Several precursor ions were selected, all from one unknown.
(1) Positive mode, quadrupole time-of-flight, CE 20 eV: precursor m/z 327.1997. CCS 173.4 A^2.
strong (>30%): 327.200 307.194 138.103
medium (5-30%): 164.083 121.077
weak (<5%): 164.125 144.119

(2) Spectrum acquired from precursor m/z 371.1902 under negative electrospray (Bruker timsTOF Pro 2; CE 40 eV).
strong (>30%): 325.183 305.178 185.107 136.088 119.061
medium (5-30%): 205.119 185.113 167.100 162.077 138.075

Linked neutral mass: 326.1924 from 327.1997 as [M+H]+, 326.1920 from 371.1902 as [M+HCOO]-
Candidate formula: C16H24F2N4O
For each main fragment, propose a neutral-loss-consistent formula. from the [M+HCOO]- precursor, 325.183 C16H23F2N4O-, 305.178 C16H22FN4O-, 136.088 C7H10N3-, 119.061 C7H7N2-
Inferred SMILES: O=C(NCCC1CCC(F)(F)CC1)NC1CCc2[nH]ncc2C1
